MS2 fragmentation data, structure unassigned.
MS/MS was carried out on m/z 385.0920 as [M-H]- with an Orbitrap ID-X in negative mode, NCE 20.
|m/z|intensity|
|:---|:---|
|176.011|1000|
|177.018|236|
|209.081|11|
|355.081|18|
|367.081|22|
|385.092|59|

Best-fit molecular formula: C20H18O8
Identity: Moluccanin
Translate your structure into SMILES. COc1cc(C2Oc3cc4oc(=O)ccc4cc3OC2CO)cc(OC)c1O
